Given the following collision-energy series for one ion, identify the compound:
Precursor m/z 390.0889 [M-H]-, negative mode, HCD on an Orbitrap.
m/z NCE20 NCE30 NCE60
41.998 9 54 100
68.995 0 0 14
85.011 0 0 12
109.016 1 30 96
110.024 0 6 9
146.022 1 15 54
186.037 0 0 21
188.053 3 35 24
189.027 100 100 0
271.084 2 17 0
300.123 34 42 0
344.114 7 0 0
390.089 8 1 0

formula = C19H16F3N3OS
smiles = Cc1sc(CCNC(=O)c2ccc(C(F)(F)F)nc2)nc1-c1ccccc1
